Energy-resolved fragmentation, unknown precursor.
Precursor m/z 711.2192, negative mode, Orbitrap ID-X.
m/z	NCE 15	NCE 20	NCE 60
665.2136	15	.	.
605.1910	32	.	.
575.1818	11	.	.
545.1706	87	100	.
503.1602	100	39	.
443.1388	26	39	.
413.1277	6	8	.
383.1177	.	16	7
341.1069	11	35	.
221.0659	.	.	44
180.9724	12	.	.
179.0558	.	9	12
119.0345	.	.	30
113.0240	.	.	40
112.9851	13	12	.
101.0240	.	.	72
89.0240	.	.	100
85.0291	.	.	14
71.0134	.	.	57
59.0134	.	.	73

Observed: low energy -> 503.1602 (C18H31O16-) base peak; high energy -> 89.0240 (C3H5O3-) base peak.
1. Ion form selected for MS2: [M+HCOO]-
2. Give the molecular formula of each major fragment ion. 665.2136 C24H41O21-, 605.1910 C22H37O19-, 575.1818 C21H35O18-, 545.1706 C20H33O17-, 503.1602 C18H31O16-, 443.1388 C16H27O14-, 383.1177 C14H23O12-, 341.1069 C12H21O11-
3. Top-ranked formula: C24H42O21
4. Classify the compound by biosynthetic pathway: Carbohydrates / Saccharides / Polysaccharides
5. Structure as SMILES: OCC1OC(OCC2OC(OCC3OC(OCC4OC(O)C(O)C(O)C4O)C(O)C(O)C3O)C(O)C(O)C2O)C(O)C(O)C1O
6. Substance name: Isomaltotetraose
7. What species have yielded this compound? Lentinula edodes
